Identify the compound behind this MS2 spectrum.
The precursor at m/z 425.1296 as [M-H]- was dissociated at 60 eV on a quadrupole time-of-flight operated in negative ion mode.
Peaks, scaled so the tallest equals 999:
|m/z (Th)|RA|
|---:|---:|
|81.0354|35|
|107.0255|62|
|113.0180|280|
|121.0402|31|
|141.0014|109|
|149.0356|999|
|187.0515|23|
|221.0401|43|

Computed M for [M-H]-: 425.1296 + 1.0073 = 426.1369
Elemental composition C21H22N4O4S (+1.6 ppm, RDBE 13), picked from 225 formulas within 10 ppm.
MS2 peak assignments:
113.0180 C4H5N2S-, loss of C17H16N2O4
81.0354 C5H5O-, loss of C16H16N4O3S
Assign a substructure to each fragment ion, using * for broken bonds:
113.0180 *Cc1csc(N*)n1
81.0354 *c1ccoc1C
Hit: N-{4-[({[4-(dimethylcarbamoyl)phenyl]methyl}carbamoyl)methyl]-1,3-thiazol-2-yl}-2-methylfuran-3-carboxamide, C21H22N4O4S, Cc1occc1C(=O)Nc1nc(CC(=O)NCc2ccc(C(=O)N(C)C)cc2)cs1
